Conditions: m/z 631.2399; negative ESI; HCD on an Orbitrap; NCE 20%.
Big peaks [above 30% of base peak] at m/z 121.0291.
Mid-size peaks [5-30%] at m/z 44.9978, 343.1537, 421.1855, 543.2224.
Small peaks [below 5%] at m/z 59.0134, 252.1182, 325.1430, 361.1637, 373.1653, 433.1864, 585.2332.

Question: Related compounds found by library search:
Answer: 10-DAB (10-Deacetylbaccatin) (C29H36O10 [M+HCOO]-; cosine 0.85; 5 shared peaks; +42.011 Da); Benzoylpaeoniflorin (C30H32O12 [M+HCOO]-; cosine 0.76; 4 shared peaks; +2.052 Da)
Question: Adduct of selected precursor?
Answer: [M+HCOO]-
Question: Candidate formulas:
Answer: C31H38O11 (+0.5 ppm), C18H44Cl2N8O7S (-2.3 ppm), C24H40F6O7S (+3.1 ppm), C18H36FN10O9P (+4.9 ppm); 295 CHNOPSFCl formulas within 5 ppm
Question: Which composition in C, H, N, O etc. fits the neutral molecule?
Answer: C31H38O11
Question: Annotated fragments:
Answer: 543.2224 C29H35O10-; 433.1864 C23H29O8-; 421.1855 C22H29O8-; 343.1537 C20H23O5-; 121.0291 C7H5O2-; 44.9978 CHO2-
Question: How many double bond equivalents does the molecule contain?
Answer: 13
